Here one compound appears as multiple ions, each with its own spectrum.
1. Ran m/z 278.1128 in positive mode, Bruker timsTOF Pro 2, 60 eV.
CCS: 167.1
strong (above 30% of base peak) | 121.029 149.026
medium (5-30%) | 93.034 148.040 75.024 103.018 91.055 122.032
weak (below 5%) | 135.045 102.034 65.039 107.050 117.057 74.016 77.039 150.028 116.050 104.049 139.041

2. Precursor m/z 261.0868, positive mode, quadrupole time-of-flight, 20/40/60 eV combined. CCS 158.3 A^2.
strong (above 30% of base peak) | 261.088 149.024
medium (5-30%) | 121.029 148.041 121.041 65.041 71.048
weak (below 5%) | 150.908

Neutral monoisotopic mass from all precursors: 277.1055 from 278.1128 as [M+H]+, 277.1061 from 261.0868 as [M+H-NH3]+.
Question: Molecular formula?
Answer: C13H15N3O4
Question: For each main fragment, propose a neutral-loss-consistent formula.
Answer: from the [M+H]+ precursor, 148.040 C8H6NO2+, 121.029 C7H5O2+, 103.018 C7H3O+, 93.034 C6H5O+, 75.024 C6H3+
Question: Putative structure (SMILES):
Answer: NC(=O)N1CCC(NC(=O)c2cccc(C(=O)O)c2)C1
